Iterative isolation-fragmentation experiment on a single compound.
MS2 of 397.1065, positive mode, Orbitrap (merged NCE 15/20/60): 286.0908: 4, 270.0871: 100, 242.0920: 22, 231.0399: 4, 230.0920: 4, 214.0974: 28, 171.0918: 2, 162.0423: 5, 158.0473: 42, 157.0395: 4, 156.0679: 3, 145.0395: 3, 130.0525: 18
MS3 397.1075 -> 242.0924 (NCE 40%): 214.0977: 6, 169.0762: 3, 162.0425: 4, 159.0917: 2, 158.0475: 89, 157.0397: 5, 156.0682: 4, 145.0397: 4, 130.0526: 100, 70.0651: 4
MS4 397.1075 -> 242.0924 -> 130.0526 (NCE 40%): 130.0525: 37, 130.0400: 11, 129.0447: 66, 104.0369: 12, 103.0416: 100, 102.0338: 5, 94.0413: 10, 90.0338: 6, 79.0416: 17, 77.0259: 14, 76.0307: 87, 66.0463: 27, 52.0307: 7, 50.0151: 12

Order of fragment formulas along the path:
C20H18ClN4O3+ -(C7H6ClNO)-> C13H12N3O2+ -(C5H6NO2)-> C8H6N2+
What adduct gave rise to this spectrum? [M+H]+. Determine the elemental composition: C20H17ClN4O3. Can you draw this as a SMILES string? O=C(NC1CC1)c1ccc2c(c1)ncc(=O)n2CC(=O)Nc1ccc(Cl)cc1.
